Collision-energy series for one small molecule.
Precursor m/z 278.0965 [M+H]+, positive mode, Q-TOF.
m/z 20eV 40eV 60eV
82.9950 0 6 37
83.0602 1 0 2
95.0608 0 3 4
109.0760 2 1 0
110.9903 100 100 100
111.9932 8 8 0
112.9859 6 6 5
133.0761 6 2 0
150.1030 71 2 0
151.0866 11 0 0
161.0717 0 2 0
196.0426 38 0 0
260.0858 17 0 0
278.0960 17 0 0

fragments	260.0858 C13H14N3OS+, 196.0426 C9H10NO2S+, 151.0866 C8H11N2O+, 150.1030 C8H12N3+, 110.9903 C5H3OS+, 82.9950 C4H3S+
formula	C13H15N3O2S
smiles	Cn1cc(C2OCCC2NC(=O)c2ccsc2)cn1
name	N-[(2R,3S)-2-(1-methyl-1H-pyrazol-4-yl)oxolan-3-yl]thiophene-3-carboxamide
